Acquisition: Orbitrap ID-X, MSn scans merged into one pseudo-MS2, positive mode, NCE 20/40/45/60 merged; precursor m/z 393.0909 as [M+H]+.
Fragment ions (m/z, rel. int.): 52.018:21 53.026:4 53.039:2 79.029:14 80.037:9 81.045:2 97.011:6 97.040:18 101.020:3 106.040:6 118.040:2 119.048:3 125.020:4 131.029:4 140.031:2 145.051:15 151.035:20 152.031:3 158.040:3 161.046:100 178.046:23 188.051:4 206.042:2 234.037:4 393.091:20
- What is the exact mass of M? 392.0833
- Write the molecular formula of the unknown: C19H10F2N6O2
- Structure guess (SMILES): Fc1ccc(Oc2cc(-c3nc(-c4cnc5cnccn45)no3)ccn2)c(F)c1
